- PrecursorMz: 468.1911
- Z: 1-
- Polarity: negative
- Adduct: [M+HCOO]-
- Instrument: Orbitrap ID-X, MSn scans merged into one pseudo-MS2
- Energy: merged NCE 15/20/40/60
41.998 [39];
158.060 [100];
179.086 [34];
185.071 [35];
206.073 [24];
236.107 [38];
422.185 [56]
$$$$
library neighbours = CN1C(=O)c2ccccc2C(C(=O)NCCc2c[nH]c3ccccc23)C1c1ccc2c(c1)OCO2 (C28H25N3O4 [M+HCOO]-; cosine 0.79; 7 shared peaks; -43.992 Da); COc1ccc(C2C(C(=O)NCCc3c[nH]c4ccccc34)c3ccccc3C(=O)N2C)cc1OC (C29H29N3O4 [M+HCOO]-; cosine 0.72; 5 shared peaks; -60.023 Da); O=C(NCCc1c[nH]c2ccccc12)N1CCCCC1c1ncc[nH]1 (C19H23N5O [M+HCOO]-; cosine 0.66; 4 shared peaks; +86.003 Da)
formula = C27H25N3O2
diagnostic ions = 41.998 = cyanate
class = Isoquinolones and derivatives
smiles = CN1C(=O)c2ccccc2C(C(=O)NCCc2c[nH]c3ccccc23)C1c1ccccc1
